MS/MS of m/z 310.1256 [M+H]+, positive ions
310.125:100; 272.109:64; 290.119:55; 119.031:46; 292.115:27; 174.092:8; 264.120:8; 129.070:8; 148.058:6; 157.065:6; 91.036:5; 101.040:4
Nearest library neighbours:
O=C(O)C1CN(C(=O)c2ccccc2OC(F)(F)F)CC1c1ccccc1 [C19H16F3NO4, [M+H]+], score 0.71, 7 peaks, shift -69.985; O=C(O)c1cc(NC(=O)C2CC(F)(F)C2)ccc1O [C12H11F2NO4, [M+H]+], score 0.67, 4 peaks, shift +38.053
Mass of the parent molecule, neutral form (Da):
309.1176
Formula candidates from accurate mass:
C19H19NOS (-1.3 ppm), C16H17F2NO3 (+2.2 ppm), C14H19F4NS (+2.9 ppm), C14H14F3N5 (-5.8 ppm), C10H20ClN5O4 (-6.7 ppm); 33 CHNOPSFCl formulas within 10 ppm
Which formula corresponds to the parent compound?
C16H17F2NO3
Propose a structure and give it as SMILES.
O=C(O)C1CN(C(=O)C2(C(F)F)CC2)CC1c1ccccc1
Which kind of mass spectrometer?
Bruker timsTOF Pro 2
CE:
20 eV
CCS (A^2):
165.2
